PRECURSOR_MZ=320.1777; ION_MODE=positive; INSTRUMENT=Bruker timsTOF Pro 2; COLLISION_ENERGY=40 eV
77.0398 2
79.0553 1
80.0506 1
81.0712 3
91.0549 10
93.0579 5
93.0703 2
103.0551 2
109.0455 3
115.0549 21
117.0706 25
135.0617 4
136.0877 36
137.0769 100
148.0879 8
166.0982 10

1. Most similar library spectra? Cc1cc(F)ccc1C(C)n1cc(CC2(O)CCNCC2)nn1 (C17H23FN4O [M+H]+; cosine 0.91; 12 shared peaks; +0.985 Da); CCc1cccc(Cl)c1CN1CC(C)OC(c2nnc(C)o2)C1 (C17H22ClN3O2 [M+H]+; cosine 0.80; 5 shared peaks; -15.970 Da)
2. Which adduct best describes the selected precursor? [M+H]+
3. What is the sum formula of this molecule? C17H22FN3O2
4. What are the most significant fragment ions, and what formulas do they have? 137.0769 C9H10F+; 135.0617 C9H8F+; 109.0455 C7H6F+
5. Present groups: alcohol, benzene ring, aryl fluoride
6. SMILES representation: Cc1cc(F)ccc1C(C)n1cc(CC2(O)CCOCC2)nn1
